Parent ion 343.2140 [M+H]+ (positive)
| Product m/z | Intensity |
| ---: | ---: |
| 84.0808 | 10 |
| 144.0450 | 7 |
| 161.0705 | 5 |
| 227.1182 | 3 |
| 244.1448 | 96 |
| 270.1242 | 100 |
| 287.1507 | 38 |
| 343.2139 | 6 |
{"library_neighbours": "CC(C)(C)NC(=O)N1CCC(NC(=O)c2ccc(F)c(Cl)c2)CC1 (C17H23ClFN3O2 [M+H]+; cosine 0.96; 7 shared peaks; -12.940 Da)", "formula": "C19H26N4O2", "fragments": "287.1507 C15H19N4O2+; 270.1242 C15H16N3O2+; 244.1448 C14H18N3O+", "neutral_losses": "C4H8 (butene) to 287.1507", "diagnostic_ions": "84.0808 = tetrahydropyridinium (piperidine type)", "smiles": "c1c(CC#N)cccc1C(=O)NC1CCN(C(=O)NC(C)(C)C)CC1", "instrument": "Bruker timsTOF Pro 2", "collision_energy": "20 eV", "ccs": "186.6"}
